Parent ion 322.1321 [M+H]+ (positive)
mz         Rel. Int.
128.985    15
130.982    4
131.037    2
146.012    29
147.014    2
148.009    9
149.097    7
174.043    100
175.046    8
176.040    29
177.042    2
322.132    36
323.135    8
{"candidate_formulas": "C7H22ClFN7O2P (+1.0 ppm), C16H20ClN3O2 (+1.3 ppm), C12H21FN3O4P (-1.7 ppm), C12H18F3N5S (+4.1 ppm); 46 CHNOPSFCl formulas within 10 ppm", "formula": "C16H20ClN3O2", "precursor_ion": "C16H21ClN3O2+", "groups": "amide; methoxy; benzene ring; pyrazole; aryl chloride", "smiles": "CCn1ncc(Cl)c1C(=O)NC(C)(C)c1ccccc1OC", "instrument": "Bruker timsTOF Pro 2", "collision_energy": "20 eV", "ccs": "174.5"}
